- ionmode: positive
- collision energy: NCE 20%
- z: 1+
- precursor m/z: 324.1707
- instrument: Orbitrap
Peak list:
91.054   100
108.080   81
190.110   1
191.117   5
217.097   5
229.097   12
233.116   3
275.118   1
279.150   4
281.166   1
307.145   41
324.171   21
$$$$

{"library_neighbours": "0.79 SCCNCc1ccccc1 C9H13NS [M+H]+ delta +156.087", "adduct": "[M+H]+", "neutral_mass": "323.1634", "candidate_formulas": "C19H21N3O2 (+0.1 ppm), C9H19F2N9O2 (+1.4 ppm), C16H22FN3O3 (-3.4 ppm), C14H21F4N3O (+4.2 ppm); 15 CHNOPSFCl formulas within 5 ppm", "formula": "C19H21N3O2", "groups": "methoxy, urea, benzene ring, indole", "smiles": "c1ccc(CNC(=O)Nc2cccc3c2ccn3CCOC)cc1"}
